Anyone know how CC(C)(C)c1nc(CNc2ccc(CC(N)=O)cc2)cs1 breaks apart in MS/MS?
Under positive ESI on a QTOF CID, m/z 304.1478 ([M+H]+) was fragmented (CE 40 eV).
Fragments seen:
98.006	999	C4H4NS+
154.069	700	C8H12NS+
176.053	243
259.127	190	C15H19N2S+
70.996	149
112.022	115
143.073	105
142.065	80
130.066	21	C9H8N+
